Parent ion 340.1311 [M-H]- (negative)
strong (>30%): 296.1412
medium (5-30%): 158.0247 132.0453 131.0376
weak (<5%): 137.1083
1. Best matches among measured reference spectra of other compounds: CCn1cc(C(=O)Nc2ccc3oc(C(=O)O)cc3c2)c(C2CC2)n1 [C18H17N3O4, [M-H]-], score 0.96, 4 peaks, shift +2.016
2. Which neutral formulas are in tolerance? C11H19N9O2S (+0.4 ppm), C18H19N3O4 (+2.4 ppm), C17H24ClNO4 (-3.0 ppm), C18H20ClN5 (-6.9 ppm), C23H19NO2 (-9.4 ppm); 55 CHNOPSFCl formulas within 10 ppm
3. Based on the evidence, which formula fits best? C18H19N3O4
4. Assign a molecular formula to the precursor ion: C18H18N3O4-
5. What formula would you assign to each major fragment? 296.1412 C17H18N3O2-, 158.0247 C9H4NO2-, 132.0453 C8H6NO-, 131.0376 C8H5NO-
6. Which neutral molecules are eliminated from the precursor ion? CO2 (carbon dioxide) to 296.1412
7. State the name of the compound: 5-(3,5-dimethyl-1-propyl-1H-pyrazole-4-amido)-1-benzofuran-2-carboxylic acid
8. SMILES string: CCCn1nc(C)c(C(=O)Nc2ccc3oc(C(=O)O)cc3c2)c1C
9. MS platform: Bruker timsTOF Pro 2
10. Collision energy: stepped 20/40/60 eV
11. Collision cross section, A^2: 203.2
